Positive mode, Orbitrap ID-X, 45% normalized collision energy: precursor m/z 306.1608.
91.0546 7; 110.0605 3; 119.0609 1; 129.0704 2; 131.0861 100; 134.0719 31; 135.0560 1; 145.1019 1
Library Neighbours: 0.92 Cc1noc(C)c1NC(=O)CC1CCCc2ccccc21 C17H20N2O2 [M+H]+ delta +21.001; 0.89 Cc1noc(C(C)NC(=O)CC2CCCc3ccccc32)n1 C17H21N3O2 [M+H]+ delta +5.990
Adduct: [M+H]+
Candidate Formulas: C19H19N3O (+2.3 ppm), C9H17F2N9O (+3.6 ppm), C18H24ClNO (-3.7 ppm), C11H23N5O3S (+4.5 ppm); 13 CHNOPSFCl formulas within 5 ppm
Formula: C19H19N3O
Fragments: 134.0719 C7H8N3+, 131.0861 C10H11+, 91.0546 C7H7+
Diagnostic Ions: 91.0546 = benzyl/tropylium
Smiles: Cc1cccnc1-c1noc(CC2CCCc3ccccc32)n1
